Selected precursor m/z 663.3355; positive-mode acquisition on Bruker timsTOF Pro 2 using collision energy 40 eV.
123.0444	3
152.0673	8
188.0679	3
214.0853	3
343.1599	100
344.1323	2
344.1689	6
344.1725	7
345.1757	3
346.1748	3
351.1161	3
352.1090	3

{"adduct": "[2M+Na]+", "formula": "C17H24N2O4", "precursor_ion": "C34H48N4NaO8+", "smiles": "Cc1cc(C(=O)NC2CC(N(CC(=O)O)CC3CC3)C2)c(C)o1"}
